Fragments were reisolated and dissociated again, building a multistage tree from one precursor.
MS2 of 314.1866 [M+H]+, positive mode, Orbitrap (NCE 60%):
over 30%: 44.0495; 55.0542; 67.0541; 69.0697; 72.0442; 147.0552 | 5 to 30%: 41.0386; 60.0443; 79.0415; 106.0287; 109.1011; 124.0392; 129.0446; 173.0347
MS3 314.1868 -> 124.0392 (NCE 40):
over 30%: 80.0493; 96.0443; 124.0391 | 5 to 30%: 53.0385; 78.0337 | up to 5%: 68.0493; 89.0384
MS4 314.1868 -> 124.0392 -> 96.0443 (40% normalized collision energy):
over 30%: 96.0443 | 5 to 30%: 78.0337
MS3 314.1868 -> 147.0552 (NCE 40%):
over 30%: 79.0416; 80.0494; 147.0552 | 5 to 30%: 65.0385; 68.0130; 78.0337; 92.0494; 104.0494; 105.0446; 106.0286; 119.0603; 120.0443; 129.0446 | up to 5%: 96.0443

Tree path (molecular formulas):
C18H24N3O2+ -(C12H18N2)-> C6H6NO2+ -(CO)-> C5H6NO+
C18H24N3O2+ -(C10H17NO)-> C8H7N2O+
formula	C18H23N3O2
smiles	CN(CCC1CCCCC1)C(=O)c1cc(-c2cccnc2)on1
